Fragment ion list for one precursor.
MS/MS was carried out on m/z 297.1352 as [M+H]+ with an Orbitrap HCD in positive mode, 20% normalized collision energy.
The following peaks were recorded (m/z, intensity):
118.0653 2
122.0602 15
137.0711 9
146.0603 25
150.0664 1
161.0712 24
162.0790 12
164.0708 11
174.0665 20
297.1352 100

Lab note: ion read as [M+H]+, so M = 297.1352 - 1.0073 = 296.1279 Da.
16 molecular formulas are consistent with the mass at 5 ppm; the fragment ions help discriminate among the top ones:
C8H18ClFN8O +1.0 ppm, 67%
C13H17FN4O3 -1.8 ppm, 100%
C16H16N4O2 +2.0 ppm, 100%
C14H21N2O3P -3.6 ppm, 82%
C15H21ClN2O2 -4.2 ppm, 82%
Fragment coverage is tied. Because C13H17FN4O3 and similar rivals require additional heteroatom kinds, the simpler C16H16N4O2 is chosen (+2.0 ppm; RDBE 11).
Proposed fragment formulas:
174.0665 C9H8N3O+, loss of C7H9NO
162.0790 C9H10N2O+, loss of C7H7N2O
161.0712 C9H9N2O+, loss of C7H8N2O
146.0603 C9H8NO+, loss of C7H9N3O
137.0711 C7H9N2O+, loss of C9H8N2O
122.0602 C7H8NO+, loss of C9H9N3O
In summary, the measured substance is Cc1cc(N=Nc2ccc3c(c2)CCC(=O)N3)c(N)cc1O, of composition C16H16N4O2.
Some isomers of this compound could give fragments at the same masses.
